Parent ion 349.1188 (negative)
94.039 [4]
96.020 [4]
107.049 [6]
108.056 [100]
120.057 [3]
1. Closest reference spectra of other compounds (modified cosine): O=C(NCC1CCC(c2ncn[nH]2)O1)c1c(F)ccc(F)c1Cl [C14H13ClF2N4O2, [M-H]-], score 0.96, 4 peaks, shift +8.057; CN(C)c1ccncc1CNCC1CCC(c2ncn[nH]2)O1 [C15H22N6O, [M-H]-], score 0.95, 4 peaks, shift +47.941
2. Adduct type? [M-H]-
3. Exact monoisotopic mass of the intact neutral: 350.1258
4. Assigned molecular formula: C15H19ClN6O2
5. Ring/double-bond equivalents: 9
6. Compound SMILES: CN(C)c1ncc(C(=O)NCC2CCC(c3ncn[nH]3)O2)cc1Cl
7. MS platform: Bruker timsTOF Pro 2
8. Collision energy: 60 eV
9. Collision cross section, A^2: 193.3
